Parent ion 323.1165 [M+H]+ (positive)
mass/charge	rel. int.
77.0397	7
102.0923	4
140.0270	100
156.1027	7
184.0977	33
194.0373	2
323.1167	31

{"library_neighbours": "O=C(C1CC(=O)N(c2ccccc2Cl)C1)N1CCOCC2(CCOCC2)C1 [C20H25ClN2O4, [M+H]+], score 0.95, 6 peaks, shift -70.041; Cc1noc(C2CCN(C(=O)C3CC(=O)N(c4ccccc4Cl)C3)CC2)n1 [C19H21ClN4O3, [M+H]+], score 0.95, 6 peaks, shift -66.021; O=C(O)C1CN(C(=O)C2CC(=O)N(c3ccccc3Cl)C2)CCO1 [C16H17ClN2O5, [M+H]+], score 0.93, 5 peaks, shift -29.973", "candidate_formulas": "C16H19ClN2O3 (+2.5 ppm), C10H21ClF2N2O5 (-4.6 ppm), C13H19FO8 (+8.8 ppm); 61 CHNOPSFCl formulas within 10 ppm", "formula": "C16H19ClN2O3", "fragments": "184.0977 C9H14NO3+; 156.1027 C8H14NO2+; 140.0270 C7H7ClN+; 102.0923 C5H12NO+; 77.0397 C6H5+", "smiles": "O=C(C1CC(=O)N(c2ccccc2Cl)C1)N1CCCOCC1", "instrument": "Bruker timsTOF Pro 2", "collision_energy": "20/40/60 eV combined", "ccs": "172.0"}
